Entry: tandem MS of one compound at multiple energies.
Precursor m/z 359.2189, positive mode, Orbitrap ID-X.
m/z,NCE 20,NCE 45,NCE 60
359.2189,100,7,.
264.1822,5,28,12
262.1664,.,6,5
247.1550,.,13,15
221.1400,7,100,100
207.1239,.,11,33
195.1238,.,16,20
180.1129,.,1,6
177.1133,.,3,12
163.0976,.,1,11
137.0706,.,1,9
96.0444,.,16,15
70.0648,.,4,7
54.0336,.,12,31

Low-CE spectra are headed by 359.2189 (C18H27N6O2+); high-CE spectra are headed by 221.1400 (C11H17N4O+).
ADDUCT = [M+H]+
FRAGMENTS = 264.1822 C13H22N5O+, 247.1550 C13H19N4O+, 221.1400 C11H17N4O+, 207.1239 C10H15N4O+, 195.1238 C9H15N4O+, 177.1133 C9H13N4+, 163.0976 C8H11N4+, 96.0444 C5H6NO+
FORMULA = C18H26N6O2
SMILES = Cc1nc(N2CCOCC2)cc(N2CCN(Cc3cnoc3C)CC2)n1
